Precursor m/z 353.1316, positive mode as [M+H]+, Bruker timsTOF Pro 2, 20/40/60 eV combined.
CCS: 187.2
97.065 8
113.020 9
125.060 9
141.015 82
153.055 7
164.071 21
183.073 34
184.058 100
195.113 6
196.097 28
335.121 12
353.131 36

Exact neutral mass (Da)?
352.1235
Formula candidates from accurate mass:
C17H18F2N2O4 (+2.4 ppm), C13H22F5O3P (+4.7 ppm), C12H19ClF2N6O2 (+4.9 ppm), C18H19F3N2S (+6.3 ppm); 89 CHNOPSFCl formulas within 10 ppm
Give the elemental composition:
C17H18F2N2O4
Assign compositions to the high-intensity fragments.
335.121 C17H17F2N2O3+, 195.113 C10H15N2O2+, 184.058 C9H8F2NO+, 183.073 C9H9F2N2+, 141.015 C7H3F2O+, 113.020 C6H3F2+, 97.065 C6H9O+
Annotation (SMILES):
COC(=O)C12CC(C(=O)NCCNC(=O)c3c(F)cccc3F)(C1)C2
